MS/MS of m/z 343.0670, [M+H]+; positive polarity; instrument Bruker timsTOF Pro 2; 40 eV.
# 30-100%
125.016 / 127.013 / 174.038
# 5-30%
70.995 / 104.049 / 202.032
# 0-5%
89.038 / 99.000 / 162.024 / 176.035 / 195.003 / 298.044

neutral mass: 342.0594
candidate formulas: C18H15ClN2OS (+1.1 ppm), C8H7F5N8O2 (-4.4 ppm), C13H15N2O7P (-5.7 ppm); 119 CHNOPSFCl formulas within 10 ppm
formula: C18H15ClN2OS
fragments: 202.032 C11H8NOS+; 174.038 C10H8NS+; 125.016 C7H6Cl+; 104.049 C7H6N+; 89.038 C7H5+
name: N-[(4-chlorophenyl)methyl]-2-(2-phenyl-1,3-thiazol-4-yl)acetamide
smiles: O=C(Cc1csc(-c2ccccc2)n1)NCc1ccc(Cl)cc1
